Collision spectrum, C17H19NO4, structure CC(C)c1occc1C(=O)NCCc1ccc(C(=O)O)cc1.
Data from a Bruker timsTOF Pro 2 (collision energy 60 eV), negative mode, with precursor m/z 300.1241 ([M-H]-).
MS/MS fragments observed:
big peaks (above 30% of base peak): m/z 91.055, 93.034, 94.042, 107.050, 109.066
mid-size peaks (5-30%): m/z 81.036, 96.008, 108.046, 109.018, 116.051, 122.060, 134.060
Ion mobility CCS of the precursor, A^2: 176.9
